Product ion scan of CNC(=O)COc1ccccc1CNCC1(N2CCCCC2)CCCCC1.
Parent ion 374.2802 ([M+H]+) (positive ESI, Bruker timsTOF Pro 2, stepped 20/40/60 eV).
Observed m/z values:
big peaks (30-100%): 180.175 [C12H22N+], 289.192 [C17H25N2O2+], 374.281 [C22H36N3O2+]
mid-size peaks (5-30%): 86.096 [C5H12N+], 95.086 [C7H11+], 98.097 [C6H12N+], 107.049 [C7H7O+], 121.065 [C8H9O+], 178.087 [C10H12NO2+]
small peaks (0-5%): 72.044 [C3H6NO+], 84.081 [C5H10N+], 91.054 [C7H7+]
